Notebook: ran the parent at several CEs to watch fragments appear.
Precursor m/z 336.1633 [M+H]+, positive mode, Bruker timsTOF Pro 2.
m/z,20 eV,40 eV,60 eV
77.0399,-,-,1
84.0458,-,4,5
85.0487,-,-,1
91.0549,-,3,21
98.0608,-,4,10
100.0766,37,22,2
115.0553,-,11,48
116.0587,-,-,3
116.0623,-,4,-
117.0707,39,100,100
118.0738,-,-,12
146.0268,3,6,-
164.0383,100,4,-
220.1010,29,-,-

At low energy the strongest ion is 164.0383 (C5H10NO3S+), but at high energy 117.0707 (C9H9+) outgrows it.
- So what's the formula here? C18H25NO3S
- Translate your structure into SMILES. CC(C)(C)S(=O)(=O)CC(=O)N(C1CC1)C1CCc2ccccc21
